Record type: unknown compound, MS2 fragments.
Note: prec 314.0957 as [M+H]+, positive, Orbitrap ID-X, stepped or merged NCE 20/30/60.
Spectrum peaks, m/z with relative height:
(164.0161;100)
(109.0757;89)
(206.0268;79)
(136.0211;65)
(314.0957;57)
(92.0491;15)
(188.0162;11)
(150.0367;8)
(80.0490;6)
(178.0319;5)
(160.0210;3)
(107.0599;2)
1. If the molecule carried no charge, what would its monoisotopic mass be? 313.0885
2. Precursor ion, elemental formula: C16H16N3O2S+
3. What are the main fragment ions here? 206.0268 C10H8NO2S+; 164.0161 C8H6NOS+; 136.0211 C7H6NS+; 109.0757 C6H9N2+; 92.0491 C6H6N+
4. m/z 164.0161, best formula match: C8H6NOS+
5. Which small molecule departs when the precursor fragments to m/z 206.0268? C6H8N2
6. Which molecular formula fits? C16H15N3O2S
7. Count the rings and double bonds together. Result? 11
8. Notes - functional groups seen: amide; lactam; thioether; benzene ring; pyridine
9. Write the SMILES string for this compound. O=C(CC1Sc2ccccc2NC1=O)NCc1cccnc1
